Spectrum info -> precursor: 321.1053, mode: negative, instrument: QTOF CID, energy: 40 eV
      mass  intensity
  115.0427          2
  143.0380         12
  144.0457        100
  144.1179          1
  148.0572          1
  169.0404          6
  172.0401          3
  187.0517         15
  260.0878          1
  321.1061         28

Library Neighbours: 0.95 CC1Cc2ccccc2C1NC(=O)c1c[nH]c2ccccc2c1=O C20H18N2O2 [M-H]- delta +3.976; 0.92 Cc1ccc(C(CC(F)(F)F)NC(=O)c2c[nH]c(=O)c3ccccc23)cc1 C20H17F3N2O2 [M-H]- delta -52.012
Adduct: [M-H]-
Neutral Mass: 322.1118
Candidate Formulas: C16H16F2N2O3 (-1.0 ppm), C19H15FN2O2 (+2.5 ppm), C9H21F2N2O6P (+6.4 ppm), C14H15F5N2O (+6.6 ppm), C13H20ClFN2O4 (+9.4 ppm); 60 CHNOPSFCl formulas within 10 ppm
Formula: C19H15FN2O2
Fragments: 187.0517 C10H7N2O2-; 144.0457 C9H6NO-; 143.0380 C9H5NO-
Name: N-(6-fluoro-2,3-dihydro-1H-inden-1-yl)-4-oxo-1,4-dihydroquinoline-3-carboxamide
Smiles: O=C(NC1CCc2ccc(F)cc21)c1c[nH]c2ccccc2c1=O
